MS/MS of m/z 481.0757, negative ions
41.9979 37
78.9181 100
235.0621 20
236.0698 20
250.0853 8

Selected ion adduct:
[M-H]-
Determine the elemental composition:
C24H23BrN2O4
Annotate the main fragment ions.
250.0853 C16H12NO2-; 236.0698 C15H10NO2-; 235.0621 C15H9NO2-; 78.9181 Br-; 41.9979 CNO-
Equivalents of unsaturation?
14
Molecular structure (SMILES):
CCOc1ccc(C(CNC(=O)c2ccc(Br)o2)c2c[nH]c3ccccc23)cc1OC
MS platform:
Orbitrap ID-X
CE:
NCE 60%
